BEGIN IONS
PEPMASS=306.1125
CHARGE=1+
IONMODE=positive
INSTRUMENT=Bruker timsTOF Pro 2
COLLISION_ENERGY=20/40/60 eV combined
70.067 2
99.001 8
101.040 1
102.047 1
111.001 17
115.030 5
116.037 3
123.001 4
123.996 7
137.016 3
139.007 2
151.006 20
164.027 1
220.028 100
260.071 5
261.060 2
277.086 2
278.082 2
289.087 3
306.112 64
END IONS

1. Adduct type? [M+H]+
2. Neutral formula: C14H16ClN5O
3. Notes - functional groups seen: amide; primary amine; benzene ring; pyrrolidine; aryl chloride
4. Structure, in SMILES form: Cc1nn(-c2cccc(Cl)c2)nc1C(=O)N1CCC(N)C1
